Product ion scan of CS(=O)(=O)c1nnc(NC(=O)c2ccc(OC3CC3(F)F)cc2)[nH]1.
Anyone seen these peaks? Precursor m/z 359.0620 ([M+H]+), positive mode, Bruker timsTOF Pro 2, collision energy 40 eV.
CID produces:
mz  I
77.0207  54
93.0343  4
121.0291  100
197.0416  43
